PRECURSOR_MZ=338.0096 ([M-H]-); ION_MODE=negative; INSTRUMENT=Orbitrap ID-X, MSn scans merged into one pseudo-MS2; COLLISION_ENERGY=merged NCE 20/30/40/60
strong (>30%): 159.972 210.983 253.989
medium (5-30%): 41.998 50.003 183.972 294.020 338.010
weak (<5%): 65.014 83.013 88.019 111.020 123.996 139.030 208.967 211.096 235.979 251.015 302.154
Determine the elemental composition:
C14H11Cl2N3O3
Neutral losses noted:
CO2 (carbon dioxide) to 294.020
Are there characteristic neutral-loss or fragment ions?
41.998 = cyanate
Propose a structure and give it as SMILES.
O=C1CC(NC(=O)c2cn(-c3ccc(Cl)c(Cl)c3)cn2)CO1
